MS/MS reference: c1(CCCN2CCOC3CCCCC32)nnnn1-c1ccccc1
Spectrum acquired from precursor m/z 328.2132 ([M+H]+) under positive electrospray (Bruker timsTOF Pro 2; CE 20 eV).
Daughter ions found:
328.214 : 999 <C18H26N5O+> / 159.092 : 532 / 182.155 : 199 <C11H20NO+> / 154.123 : 157 <C9H16NO+> / 180.139 : 141 <C11H18NO+> / 161.108 : 108 / 300.208 : 73 / 202.134 : 56 / 133.076 : 49 / 209.166 : 40 / 168.139 : 40 <C10H18NO+>
CCS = 179.2
